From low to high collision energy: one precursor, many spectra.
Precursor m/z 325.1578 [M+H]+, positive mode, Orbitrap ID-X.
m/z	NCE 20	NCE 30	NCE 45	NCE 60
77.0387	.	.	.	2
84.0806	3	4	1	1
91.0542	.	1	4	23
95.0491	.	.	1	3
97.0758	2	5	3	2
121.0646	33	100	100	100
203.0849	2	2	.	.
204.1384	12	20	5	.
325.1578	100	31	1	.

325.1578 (C16H25N2O3S+) dominates at low energy and 121.0646 (C8H9O+) at high energy.
- Can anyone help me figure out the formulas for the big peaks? 204.1384 C13H18NO+; 121.0646 C8H9O+; 91.0542 C7H7+
- Formula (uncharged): C16H24N2O3S
- SMILES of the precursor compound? COc1cccc(CN2CCCC(NS(=O)(=O)C3CC3)C2)c1
